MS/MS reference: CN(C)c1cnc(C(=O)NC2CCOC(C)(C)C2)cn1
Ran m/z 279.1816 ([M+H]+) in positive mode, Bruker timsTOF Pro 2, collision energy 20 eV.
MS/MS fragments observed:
30-100%: 150.067 [C7H8N3O+]; 279.182 [C14H23N4O2+]; 167.093 [C7H11N4O+]. 5-30%: 223.120 [C10H15N4O2+]; 95.086 [C7H11+]; 113.097 [C7H13O+]; 168.077. 0-5%: 205.109 [C10H13N4O+]; 95.061.
